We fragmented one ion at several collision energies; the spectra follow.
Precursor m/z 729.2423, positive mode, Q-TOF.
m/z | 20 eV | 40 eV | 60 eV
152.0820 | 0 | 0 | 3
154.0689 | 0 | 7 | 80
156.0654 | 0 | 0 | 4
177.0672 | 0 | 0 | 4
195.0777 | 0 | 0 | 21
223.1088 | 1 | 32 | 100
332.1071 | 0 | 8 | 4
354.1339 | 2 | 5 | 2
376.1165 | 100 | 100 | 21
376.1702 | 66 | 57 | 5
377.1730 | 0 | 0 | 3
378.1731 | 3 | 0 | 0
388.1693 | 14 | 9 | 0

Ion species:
[2M+Na]+
Label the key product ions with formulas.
376.1165 C20H19NNaO5+
Write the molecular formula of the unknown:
C20H19NO5
Identify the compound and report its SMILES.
C1COc2ccc(C(=O)N3CCCc4c(C(=O)OC)cccc43)cc2O1
Which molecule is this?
methyl 1-(2,3-dihydro-1,4-benzodioxine-6-carbonyl)-1,2,3,4-tetrahydroquinoline-5-carboxylate
